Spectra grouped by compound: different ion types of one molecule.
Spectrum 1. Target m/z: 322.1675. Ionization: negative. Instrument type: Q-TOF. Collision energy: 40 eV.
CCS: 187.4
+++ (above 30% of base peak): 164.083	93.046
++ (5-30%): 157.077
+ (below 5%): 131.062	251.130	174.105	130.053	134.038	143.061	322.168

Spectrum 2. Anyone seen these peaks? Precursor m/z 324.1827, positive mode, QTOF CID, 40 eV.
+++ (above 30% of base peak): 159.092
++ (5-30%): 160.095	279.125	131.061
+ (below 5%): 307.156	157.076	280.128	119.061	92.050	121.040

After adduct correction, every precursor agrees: 323.1748 from 322.1675 as [M-H]-, 323.1754 from 324.1827 as [M+H]+.
Formula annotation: C18H21N5O. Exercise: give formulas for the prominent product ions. from the [M+H]+ precursor, 307.156 C18H19N4O+; 279.125 C16H15N4O+; 159.092 C10H11N2+; 131.061 C8H7N2+. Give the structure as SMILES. [nH]1c(CCCNc2ccc(C(=O)NCC)cn2)nc2ccccc12. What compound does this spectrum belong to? 6-{[3-(1H-1,3-benzodiazol-2-yl)propyl]amino}-N-ethylpyridine-3-carboxamide.
